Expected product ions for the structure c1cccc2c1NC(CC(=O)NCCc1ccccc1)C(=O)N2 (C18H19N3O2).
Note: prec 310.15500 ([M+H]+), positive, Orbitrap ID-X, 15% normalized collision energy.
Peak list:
- 5 to 30%: 105.06967 [C8H9+]; 119.06018 [C7H7N2+]; 189.06576 [C10H9N2O2+]
- over 30%: 122.09620 [C8H12N+]; 147.05510 [C8H7N2O+]; 164.10690 [C10H14NO+]; 310.15509 [C18H20N3O2+]
